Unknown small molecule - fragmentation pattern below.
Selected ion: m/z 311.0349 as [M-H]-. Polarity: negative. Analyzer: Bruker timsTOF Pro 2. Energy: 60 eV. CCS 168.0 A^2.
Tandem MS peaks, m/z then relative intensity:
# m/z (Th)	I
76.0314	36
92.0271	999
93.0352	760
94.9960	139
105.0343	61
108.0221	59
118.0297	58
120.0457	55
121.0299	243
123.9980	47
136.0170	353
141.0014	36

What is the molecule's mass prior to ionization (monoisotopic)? 312.0416. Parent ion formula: C12H11N2O6S-. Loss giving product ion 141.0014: C6H6N2O4. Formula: C12H12N2O6S. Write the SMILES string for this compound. CCOc1ccc(S(=O)(=O)Nc2cnoc2)cc1C(=O)O. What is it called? 2-ethoxy-5-[(1,2-oxazol-4-yl)sulfamoyl]benzoic acid.
